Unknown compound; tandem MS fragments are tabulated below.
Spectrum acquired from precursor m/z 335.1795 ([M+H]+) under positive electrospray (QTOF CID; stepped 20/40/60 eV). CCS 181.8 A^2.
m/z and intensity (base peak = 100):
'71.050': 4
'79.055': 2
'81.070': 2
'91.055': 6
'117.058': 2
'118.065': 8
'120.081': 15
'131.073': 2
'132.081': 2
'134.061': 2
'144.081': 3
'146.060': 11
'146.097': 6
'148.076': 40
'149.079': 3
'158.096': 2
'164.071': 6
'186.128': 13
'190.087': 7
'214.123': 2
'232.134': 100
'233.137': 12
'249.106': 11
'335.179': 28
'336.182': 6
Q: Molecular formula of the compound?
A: C18H26N2O2S
Q: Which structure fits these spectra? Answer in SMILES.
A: Cc1ccc(C(=O)N2CCSCC2)cc1NCCC1CCCO1
